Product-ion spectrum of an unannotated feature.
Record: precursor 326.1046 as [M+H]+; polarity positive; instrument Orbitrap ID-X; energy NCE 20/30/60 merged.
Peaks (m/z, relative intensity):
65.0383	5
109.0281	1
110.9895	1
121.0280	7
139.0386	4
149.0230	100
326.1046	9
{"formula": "C15H19NO5S", "smiles": "c1cc(C(=O)N2CC(S(=O)(=O)CC(C)C)C2)cc2c1OCO2"}
